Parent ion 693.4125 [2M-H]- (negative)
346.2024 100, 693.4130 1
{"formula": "C20H29NO4", "fragments": "346.2024 C20H28NO4-", "instrument": "Bruker timsTOF Pro 2", "collision_energy": "20 eV", "ccs": "263.1"}
